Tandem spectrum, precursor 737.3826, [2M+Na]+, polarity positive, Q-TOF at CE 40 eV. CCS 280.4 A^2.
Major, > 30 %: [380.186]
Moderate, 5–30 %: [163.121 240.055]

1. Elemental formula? C19H24FN5O
2. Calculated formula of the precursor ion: C38H48F2N10NaO2+
3. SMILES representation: Cc1cc(NC(=O)N2CCN(CC3CC3)CC2)nn1-c1cccc(F)c1
